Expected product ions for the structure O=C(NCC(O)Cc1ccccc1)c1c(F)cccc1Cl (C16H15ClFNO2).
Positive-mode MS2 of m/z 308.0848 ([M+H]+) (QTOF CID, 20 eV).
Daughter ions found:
(91.055,34) | (117.070,1000) | (156.986,776) | (174.012,135) | (186.012,142) | (290.075,458) | (308.085,28)
